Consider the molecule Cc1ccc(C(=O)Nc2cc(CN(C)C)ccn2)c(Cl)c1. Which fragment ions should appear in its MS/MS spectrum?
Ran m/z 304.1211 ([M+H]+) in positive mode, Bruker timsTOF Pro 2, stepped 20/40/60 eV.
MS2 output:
**large (> 30 %)** 125.016, 153.011, 304.122
**medium (5–30 %)** 89.039, 99.000, 229.053, 247.064, 286.111
